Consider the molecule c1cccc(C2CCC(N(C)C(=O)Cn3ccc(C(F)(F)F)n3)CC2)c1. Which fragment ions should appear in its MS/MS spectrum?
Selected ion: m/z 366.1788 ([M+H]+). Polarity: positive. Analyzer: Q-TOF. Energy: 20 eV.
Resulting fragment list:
81.0703 7 C6H9+
91.0546 20 C7H7+
117.0705 2
159.1174 25 C12H15+
190.0594 7 C7H7F3N3+
208.0701 100 C7H9F3N3O+
366.1795 13 C19H23F3N3O+
CCS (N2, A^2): 193.3
